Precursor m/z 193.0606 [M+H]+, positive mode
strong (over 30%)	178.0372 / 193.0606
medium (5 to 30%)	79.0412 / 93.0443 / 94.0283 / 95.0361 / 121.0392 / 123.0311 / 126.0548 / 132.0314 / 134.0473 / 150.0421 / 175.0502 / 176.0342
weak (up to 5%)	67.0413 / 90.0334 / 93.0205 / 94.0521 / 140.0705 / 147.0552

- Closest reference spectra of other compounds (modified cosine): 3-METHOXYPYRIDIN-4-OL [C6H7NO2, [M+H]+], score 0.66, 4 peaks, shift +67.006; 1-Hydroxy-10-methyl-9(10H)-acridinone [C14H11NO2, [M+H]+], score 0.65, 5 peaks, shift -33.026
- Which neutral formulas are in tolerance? C7H10F2N2S (+0.2 ppm), C9H8N2O3 (-0.9 ppm)
- Give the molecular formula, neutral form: C9H8N2O3
- Major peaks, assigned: 178.0372 C8H6N2O3+; 176.0342 C9H6NO3+; 175.0502 C9H7N2O2+; 150.0421 C7H6N2O2+; 147.0552 C8H7N2O+; 134.0473 C7H6N2O+; 132.0314 C7H4N2O+
- Please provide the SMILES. COc1cccc2c(C(=O)O)cnn12
- Instrument: Orbitrap ID-X
- Which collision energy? stepped or merged NCE 20/30/60
